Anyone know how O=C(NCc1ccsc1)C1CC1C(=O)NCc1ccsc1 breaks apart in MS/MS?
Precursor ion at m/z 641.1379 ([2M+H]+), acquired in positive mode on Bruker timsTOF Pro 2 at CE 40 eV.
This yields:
strong (>30%): 97.011 [C5H5S+] 193.013
medium (5-30%): 98.060 [C5H8NO+] 141.064 [C6H9N2O2+]
CCS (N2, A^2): 234.6
